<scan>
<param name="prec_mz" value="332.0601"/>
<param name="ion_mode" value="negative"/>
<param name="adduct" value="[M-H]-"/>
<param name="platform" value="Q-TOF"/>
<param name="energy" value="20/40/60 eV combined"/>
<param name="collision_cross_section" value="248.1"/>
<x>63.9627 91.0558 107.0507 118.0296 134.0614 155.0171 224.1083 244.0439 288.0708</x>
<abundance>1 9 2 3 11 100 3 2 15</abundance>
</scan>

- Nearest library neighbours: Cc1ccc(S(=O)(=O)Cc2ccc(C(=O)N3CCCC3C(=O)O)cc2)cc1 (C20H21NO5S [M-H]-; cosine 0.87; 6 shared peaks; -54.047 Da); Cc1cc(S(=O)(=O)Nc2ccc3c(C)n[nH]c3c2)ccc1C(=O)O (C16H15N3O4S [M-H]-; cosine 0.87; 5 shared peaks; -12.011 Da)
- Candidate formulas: C16H15NO5S (+0.8 ppm), C11H10F3N5O4 (-3.3 ppm), C20H7N5O (+7.0 ppm), C10H13F2N7S2 (+9.6 ppm); 77 CHNOPSFCl formulas within 10 ppm
- Molecular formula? C16H15NO5S
- Which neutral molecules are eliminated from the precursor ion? CO2 (carbon dioxide) to 288.0708
- Output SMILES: Cc1ccc(S(=O)(=O)N2CCOc3ccccc32)c(C(=O)O)c1
